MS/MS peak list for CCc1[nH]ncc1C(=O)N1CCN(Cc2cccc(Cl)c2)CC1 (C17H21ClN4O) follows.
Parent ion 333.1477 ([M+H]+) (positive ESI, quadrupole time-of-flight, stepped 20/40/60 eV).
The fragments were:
85.077:26[C4H9N2+] 95.061:65[C5H7N2+] 108.033:44 123.056:999[C6H7N2O+] 125.016:221[C7H6Cl+] 211.100:516[C11H16ClN2+] 333.148:113[C17H22ClN4O+]
